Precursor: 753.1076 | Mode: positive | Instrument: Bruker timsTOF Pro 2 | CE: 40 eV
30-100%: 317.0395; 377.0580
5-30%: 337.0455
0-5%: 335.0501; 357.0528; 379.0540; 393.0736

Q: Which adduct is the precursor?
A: [2M+H]+
Q: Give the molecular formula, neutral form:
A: C15H12F4N2O3S
